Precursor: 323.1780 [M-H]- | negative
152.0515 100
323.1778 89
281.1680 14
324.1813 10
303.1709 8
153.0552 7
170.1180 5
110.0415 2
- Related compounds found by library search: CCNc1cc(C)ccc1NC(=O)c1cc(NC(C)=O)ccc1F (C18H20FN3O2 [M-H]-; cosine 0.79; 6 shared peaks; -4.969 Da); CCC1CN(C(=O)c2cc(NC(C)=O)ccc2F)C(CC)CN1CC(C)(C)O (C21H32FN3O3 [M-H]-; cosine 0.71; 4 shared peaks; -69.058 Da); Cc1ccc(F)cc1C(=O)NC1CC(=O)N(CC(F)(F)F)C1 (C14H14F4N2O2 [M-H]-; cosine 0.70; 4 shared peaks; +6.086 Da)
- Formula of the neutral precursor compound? C17H25FN2O3
- Resolved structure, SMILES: CC(=O)Nc1ccc(F)c(C(=O)NCC(C)(O)CCC(C)C)c1
- MS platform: Bruker timsTOF Pro 2
- CE: 20 eV
- CCS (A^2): 180.7
